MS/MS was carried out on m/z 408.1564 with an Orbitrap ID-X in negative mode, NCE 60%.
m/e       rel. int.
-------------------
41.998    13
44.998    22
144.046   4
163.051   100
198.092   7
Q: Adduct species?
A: [M+HCOO]-
Q: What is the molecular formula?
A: C21H21N3O3
Q: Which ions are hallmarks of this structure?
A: 41.998 = cyanate
Q: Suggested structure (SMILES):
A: CC1(C)C=CN2C(=O)C3=CCCN3C(=O)C2CC12Nc1ccccc1C2=O
Q: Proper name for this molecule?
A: Austamide
Q: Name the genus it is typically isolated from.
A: Aspergillus
